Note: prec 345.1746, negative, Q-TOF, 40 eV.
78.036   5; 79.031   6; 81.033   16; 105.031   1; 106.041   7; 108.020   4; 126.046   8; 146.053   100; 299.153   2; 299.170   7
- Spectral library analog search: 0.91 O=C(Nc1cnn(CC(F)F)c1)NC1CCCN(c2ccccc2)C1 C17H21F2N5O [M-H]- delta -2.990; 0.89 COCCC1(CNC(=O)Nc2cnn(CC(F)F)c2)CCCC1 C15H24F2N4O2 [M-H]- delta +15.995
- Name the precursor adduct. [M+HCOO]-
- What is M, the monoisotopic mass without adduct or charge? 300.1762
- what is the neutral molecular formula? C14H22F2N4O
- Common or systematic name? 3-[1-(2,2-difluoroethyl)-1H-pyrazol-4-yl]-1-(4,4-dimethylcyclohexyl)urea
- Assigned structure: CC1(C)CCC(NC(=O)Nc2cnn(CC(F)F)c2)CC1
